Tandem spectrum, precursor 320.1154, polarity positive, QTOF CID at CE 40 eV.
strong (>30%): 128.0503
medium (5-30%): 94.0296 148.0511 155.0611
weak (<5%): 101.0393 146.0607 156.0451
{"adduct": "[M+H]+", "formula": "C17H13N5O2", "fragments": "155.0611 C10H7N2+, 148.0511 C7H6N3O+, 128.0503 C9H6N+", "groups": "amide, benzene ring, pyridine, furan", "smiles": "O=C(NCc1nc(-c2ccco2)n[nH]1)c1ccc2ccccc2n1"}
